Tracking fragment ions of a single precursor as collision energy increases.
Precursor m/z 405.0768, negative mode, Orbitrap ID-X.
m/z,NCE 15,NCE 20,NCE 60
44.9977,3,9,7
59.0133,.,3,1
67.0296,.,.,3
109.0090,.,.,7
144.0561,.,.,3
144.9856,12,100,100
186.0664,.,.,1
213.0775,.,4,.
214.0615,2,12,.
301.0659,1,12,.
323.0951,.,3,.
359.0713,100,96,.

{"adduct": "[M+HCOO]-", "fragments": "359.0713 C17H13ClFN4O2-, 214.0615 C11H8N3O2-", "formula": "C17H14ClFN4O2", "smiles": "O=C(COc1ccc(F)cc1Cl)NCc1ccc(-n2ccnc2)nc1"}
